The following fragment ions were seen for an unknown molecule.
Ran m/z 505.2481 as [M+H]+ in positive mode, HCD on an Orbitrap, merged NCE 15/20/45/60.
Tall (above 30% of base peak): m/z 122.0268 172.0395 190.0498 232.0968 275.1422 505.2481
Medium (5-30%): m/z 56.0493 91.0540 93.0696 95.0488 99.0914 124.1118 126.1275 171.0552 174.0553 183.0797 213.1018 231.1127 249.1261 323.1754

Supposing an [M+H]+ ion, M works out to 505.2481 - 1.0073 = 504.2408 Da.
Mass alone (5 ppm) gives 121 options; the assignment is C25H36N4O5S, error +0.4 ppm, RDBE 10.
Which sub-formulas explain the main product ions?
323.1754 C20H23N2O2+, loss of C5H14N2O3S
275.1422 C12H23N2O3S+, loss of C13H14N2O2
231.1127 C13H15N2O2+, loss of C12H22N2O3S
183.0797 C5H15N2O3S+, loss of C20H22N2O2
172.0395 C10H6NO2+, loss of C15H31N3O3S
171.0552 C10H7N2O+, loss of C15H30N2O4S
122.0268 C3H8NO2S+, loss of C22H29N3O3
93.0696 C7H9+, loss of C18H28N4O5S
91.0540 C7H7+, loss of C18H30N4O5S
Possible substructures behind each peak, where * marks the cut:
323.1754 *C1CCC(*)CC(NC(=O)c2cc3ccccc3n(C(C)C)c2=O)C1
275.1422 *C1CC2CCC(C1)N2CC(O)CN(C)S(C)(=O)=O
231.1127 *NC(=O)c1cc2ccccc2n(C(C)C)c1=O
183.0797 *N(*)CC(O)CN(C)S(C)(=O)=O
The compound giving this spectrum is Velusetrag, C25H36N4O5S, SMILES CC(C)n1c(=O)c(C(=O)NC2CC3CCC(C2)N3CC(O)CN(C)S(C)(=O)=O)cc2ccccc21.
Class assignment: Organoheterocyclic compounds > Quinolines and derivatives
